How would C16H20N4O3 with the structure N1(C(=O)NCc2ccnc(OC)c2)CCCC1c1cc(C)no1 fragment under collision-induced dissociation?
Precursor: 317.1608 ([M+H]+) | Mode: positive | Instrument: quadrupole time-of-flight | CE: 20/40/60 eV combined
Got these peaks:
70.0653 = 32% = C4H8N+ / 123.0684 = 16% / 133.0402 = 25% = C7H5N2O+ / 138.0916 = 19% = C8H12NO+ / 150.0922 = 13% / 165.0665 = 100% = C8H9N2O2+ / 317.1612 = 69% = C16H21N4O3+
Collision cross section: 171.4
